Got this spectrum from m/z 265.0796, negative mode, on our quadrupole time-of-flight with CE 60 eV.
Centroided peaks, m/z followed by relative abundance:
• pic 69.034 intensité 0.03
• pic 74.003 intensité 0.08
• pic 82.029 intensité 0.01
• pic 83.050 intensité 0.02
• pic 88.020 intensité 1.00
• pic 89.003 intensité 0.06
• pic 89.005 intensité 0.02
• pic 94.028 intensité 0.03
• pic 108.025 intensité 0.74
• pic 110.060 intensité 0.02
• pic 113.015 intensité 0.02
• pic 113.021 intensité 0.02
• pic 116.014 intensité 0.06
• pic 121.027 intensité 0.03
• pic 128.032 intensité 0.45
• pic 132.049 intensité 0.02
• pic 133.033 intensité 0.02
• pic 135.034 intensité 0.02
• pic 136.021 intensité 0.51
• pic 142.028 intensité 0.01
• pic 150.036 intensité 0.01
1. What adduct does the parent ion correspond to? [M-H]-
2. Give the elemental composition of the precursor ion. C13H11F2N2O2-
3. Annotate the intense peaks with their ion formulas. 136.021 C7H3FNO-; 128.032 C6H4F2N-; 116.014 C7H2NO-; 108.025 C6H3FN-; 94.028 C5H4NO-; 74.003 C5N-
4. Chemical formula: C13H12F2N2O2
5. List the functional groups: amide; benzene ring; aryl fluoride
6. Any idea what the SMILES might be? Cc1noc(C)c1CC(=O)Nc1cc(F)ccc1F
